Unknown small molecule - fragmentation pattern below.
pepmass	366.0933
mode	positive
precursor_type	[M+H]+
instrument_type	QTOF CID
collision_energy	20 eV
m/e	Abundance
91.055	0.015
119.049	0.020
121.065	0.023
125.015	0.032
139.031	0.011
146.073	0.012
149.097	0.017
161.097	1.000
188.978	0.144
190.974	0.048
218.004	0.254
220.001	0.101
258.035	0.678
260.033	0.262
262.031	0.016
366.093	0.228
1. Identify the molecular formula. C18H20ClNO3S
2. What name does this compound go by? 1-(5-chloro-2-methylbenzenesulfonyl)-3-(2-methoxyphenyl)pyrrolidine
3. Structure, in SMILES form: COc1ccccc1C1CCN(S(=O)(=O)c2cc(Cl)ccc2C)C1
